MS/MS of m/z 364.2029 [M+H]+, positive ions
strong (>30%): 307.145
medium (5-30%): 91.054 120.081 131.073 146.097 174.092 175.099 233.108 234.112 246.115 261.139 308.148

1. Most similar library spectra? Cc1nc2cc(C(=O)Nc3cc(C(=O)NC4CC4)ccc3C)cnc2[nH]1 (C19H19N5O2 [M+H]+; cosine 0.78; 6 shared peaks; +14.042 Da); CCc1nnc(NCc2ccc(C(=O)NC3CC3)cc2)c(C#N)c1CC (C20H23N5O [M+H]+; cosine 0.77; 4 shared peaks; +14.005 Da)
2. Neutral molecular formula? C22H25N3O2
3. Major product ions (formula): 307.145 C19H19N2O2+; 233.108 C16H13N2+; 175.099 C11H13NO+; 174.092 C11H12NO+; 120.081 C8H10N+
4. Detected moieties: amide, lactam, aniline nitrogen, benzene ring
5. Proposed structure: Cc1ccc(N2CCC(Nc3cc(C(=O)NC4CC4)ccc3C)C2=O)cc1
6. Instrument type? Bruker timsTOF Pro 2
7. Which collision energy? 20/40/60 eV combined
8. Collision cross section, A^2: 192.7
